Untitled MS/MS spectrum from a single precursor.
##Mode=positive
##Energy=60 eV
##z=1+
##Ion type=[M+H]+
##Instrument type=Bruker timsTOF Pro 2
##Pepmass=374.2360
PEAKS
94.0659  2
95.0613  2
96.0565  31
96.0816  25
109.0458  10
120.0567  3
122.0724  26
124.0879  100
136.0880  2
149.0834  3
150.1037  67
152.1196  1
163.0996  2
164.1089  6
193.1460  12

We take [M+H]+, so the intact neutral weighs 374.2360 - 1.0073 = 373.2287 Da.
Of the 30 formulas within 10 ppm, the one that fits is C20H28FN5O (+2.5 ppm, RDBE 9).
What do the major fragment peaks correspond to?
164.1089 C10H14NO+, loss of C10H15FN4
109.0458 C7H6F+, loss of C13H23N5O; fluorobenzyl
96.0816 C6H10N+, loss of C14H19FN4O
Cleaved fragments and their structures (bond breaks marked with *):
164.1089 *C(=O)N(CC)Cc1cccc(*)c1
109.0458 *Cc1cccc(F)c1
96.0816 *CN1CCCC(*)C1
Conclusion: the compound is c1cc(F)cc(CN(CC)C(=O)CN2CCCC(c3nncn3CC)C2)c1, formula C20H28FN5O.
